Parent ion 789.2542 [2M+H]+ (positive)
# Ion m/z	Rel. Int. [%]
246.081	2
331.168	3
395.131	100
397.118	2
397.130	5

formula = C16H19FN6O3S
smiles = CC(C)CC(NS(=O)(=O)Cc1ccccc1F)c1nc(-c2nnc[nH]2)no1
name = 1-(2-fluorophenyl)-N-{3-methyl-1-[3-(4H-1,2,4-triazol-3-yl)-1,2,4-oxadiazol-5-yl]butyl}methanesulfonamide
instrument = Bruker timsTOF Pro 2
collision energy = 20 eV
ccs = 265.7
